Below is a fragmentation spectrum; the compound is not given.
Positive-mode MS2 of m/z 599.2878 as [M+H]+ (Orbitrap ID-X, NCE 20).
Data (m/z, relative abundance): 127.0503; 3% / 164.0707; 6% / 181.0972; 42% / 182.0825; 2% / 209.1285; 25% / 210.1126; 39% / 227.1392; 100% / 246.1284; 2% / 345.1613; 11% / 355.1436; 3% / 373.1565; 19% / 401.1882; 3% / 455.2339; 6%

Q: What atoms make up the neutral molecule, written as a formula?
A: C31H39FN4O7
Q: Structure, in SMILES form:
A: CCOC(=O)C=CC(CC1CCNC1=O)NC(=O)C(CC(=O)C(NC(=O)c1cc(C)on1)C(C)C)Cc1ccc(F)cc1
Q: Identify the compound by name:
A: Rupintrivir
